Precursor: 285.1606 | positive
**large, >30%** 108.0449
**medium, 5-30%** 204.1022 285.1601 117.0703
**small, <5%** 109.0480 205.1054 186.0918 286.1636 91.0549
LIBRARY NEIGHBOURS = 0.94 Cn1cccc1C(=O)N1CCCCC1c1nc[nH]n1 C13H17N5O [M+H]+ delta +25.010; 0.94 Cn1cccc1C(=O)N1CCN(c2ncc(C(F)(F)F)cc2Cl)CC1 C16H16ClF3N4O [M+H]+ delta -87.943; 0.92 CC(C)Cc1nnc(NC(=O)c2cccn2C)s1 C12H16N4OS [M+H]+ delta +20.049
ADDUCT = [M+H]+
NEUTRAL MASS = 284.1525
CANDIDATE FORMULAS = C15H25O3P (-2.8 ppm), C17H20N2O2 (+3.0 ppm), C9H24N4O4S (+5.3 ppm), C12H21ClN6 (+6.0 ppm); 22 CHNOPSFCl formulas within 10 ppm
FORMULA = C17H20N2O2
PRECURSOR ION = C17H21N2O2+
SMILES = Cn1cccc1C(=O)N1CCOCC1Cc1ccccc1
INSTRUMENT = Bruker timsTOF Pro 2
COLLISION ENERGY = 20 eV
CCS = 160.8
